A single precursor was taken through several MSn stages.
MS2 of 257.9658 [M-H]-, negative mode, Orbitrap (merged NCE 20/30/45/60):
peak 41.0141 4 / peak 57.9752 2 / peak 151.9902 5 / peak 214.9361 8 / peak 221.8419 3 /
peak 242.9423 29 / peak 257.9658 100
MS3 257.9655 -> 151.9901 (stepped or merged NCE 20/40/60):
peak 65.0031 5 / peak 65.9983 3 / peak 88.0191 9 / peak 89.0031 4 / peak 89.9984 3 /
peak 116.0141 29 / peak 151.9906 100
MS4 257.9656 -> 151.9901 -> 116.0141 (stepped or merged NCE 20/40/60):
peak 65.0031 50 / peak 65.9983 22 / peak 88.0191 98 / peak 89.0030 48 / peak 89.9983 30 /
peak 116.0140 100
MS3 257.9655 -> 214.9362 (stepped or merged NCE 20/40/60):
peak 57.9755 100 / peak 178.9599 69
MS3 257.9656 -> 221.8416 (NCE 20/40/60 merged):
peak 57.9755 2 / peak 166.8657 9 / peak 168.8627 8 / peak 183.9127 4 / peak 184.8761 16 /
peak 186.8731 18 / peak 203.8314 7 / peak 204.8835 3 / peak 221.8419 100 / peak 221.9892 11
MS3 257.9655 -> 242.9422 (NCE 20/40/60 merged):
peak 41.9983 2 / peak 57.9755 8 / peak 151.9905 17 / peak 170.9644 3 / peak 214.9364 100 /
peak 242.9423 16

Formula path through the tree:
C9H6Cl2N3S- -(CH3N2)-> C8H3Cl2NS-
C9H6Cl2N3S- -(CH3)-> C8H3Cl2N3S-
Question: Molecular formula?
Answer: C9H7Cl2N3S
Question: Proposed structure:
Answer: CSc1n[nH]c(-c2ccc(Cl)cc2Cl)n1
